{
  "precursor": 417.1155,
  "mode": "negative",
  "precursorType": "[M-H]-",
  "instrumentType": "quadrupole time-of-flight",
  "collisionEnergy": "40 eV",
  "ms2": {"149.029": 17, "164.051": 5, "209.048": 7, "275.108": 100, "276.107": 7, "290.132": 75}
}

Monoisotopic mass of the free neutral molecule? 418.1208
Possible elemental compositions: C12H25Cl2FN8OS (-1.3 ppm), C20H20ClFN4O3 (+4.7 ppm), C20H17F3N4O3 (-6.0 ppm); 218 CHNOPSFCl formulas within 10 ppm
Neutral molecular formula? C20H20ClFN4O3
Top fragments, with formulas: 290.132 C15H17FN3O2-, 164.051 C9H7FNO-
Which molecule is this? N-[1-(4-chloro-1H-pyrrole-2-carbonyl)piperidin-4-yl]-7-fluoro-4-methoxy-1H-indole-2-carboxamide
Structure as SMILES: COc1ccc(F)c2[nH]c(C(=O)NC3CCN(C(=O)c4cc(Cl)c[nH]4)CC3)cc12
